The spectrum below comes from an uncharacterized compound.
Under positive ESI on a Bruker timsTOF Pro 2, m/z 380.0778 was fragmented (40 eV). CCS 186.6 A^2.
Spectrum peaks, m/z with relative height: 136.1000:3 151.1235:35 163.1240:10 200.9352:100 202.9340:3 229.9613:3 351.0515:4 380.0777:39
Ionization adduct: [M+H]+
Monoisotopic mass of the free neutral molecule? 379.0696
If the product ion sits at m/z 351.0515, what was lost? CH3N
Predicted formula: C17H19BrFN3O
Give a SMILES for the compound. CC(C)c1nc2c(n1C)CCN(C(=O)c1ccc(Br)cc1F)C2
Identify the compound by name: 5-(4-bromo-2-fluorobenzoyl)-1-methyl-2-(propan-2-yl)-1H,4H,5H,6H,7H-imidazo[4,5-c]pyridine
